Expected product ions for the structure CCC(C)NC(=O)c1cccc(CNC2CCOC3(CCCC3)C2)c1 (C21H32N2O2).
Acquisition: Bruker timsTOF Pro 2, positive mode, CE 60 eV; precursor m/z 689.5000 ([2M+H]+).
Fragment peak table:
(109.102 5) (C8H13+)|(119.050 16) (C8H7O+)|(190.123 19) (C12H16NO+)|(207.150 6) (C12H19N2O+)|(233.166 100) (C14H21N2O+)|(245.165 18) (C15H21N2O+)|(263.176 5) (C15H23N2O2+)|(345.255 6) (C21H33N2O2+)
